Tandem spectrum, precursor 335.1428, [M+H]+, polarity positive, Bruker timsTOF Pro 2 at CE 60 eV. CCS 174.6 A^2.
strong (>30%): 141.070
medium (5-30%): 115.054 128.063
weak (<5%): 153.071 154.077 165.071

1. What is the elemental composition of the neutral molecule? C17H22N2O3S
2. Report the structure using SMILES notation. CC(Cc1ccc2ccccc2c1)NC(=O)CS(=O)(=O)N(C)C
